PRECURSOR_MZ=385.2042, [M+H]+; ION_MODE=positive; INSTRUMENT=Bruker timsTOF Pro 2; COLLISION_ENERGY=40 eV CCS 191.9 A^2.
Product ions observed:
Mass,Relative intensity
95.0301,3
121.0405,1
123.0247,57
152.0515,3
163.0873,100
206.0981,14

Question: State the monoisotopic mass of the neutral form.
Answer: 384.1962
Question: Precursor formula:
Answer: C21H26FN4O2+
Question: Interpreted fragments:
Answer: 206.0981 C12H13FNO+; 152.0515 C8H7FNO+; 123.0247 C7H4FO+; 95.0301 C6H4F+
Question: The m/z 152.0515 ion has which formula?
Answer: C8H7FNO+
Question: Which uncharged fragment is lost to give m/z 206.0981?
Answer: C9H13N3O
Question: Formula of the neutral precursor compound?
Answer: C21H25FN4O2
Question: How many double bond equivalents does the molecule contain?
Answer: 11
Question: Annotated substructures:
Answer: amide, benzene ring, piperidine, pyrazole, aryl fluoride
Question: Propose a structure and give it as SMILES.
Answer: c12n[nH]c(C(=O)NC3CCN(C(=O)c4ccccc4F)CC3)c1CC(C)CC2
